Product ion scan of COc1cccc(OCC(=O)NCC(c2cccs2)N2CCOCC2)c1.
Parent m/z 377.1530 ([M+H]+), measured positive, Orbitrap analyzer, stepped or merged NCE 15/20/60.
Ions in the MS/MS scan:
mz_values = { 77.038,95.049,97.010,106.065,109.064,111.026,123.026,125.059,126.037,137.059,138.037,192.065,290.085,377.152 };
intensity_values = { 4,8,6,4,14,39,5,24,13,15,12,6,100,9 };
ion = ["C6H5+","C6H7O+","C5H5S+","C7H8N+","C7H9O+","C6H7S+","C7H7S+","C7H9O2+","C6H8NS+","C8H9O2+","C7H8NS+","C10H10NO3+","C15H16NO3S+","C19H25N2O4S+"]
